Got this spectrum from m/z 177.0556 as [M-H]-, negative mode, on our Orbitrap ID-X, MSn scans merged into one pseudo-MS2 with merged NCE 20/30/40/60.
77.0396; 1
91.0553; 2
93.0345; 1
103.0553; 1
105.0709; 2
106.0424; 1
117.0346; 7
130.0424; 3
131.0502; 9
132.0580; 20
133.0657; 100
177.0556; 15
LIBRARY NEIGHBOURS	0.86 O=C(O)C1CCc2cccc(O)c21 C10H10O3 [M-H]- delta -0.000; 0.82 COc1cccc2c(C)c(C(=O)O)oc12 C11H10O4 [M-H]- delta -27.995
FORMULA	C10H10O3
FRAGMENTS	133.0657 C9H9O-; 132.0580 C9H8O-; 131.0502 C9H7O-; 130.0424 C9H6O-; 117.0346 C8H5O-
SMILES	CCC1OC(=O)c2cc(O)ccc21
NAME	3-ethyl-6-hydroxyphthalide
REPORTED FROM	Curvularia lunata
